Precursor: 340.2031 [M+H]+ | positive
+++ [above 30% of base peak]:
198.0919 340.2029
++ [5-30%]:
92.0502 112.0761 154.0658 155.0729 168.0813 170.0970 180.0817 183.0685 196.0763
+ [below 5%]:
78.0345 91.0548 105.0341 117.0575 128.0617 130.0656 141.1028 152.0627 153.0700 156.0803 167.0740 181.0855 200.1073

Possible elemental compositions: C13H25N9S (+1.4 ppm), C20H25N3O2 (+3.4 ppm), C12H30ClN7S (-4.0 ppm), C14H30FN3O3S (-9.9 ppm); 28 CHNOPSFCl formulas within 10 ppm. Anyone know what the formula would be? C20H25N3O2. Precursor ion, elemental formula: C20H26N3O2+. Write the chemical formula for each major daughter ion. 198.0919 C13H12NO+, 170.0970 C12H12N+, 92.0502 C6H6N+. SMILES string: N1(C)CCOC2CN(Cc3cccc(OCc4ccccn4)c3)CC21. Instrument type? Bruker timsTOF Pro 2. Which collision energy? 20/40/60 eV combined. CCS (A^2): 179.9.
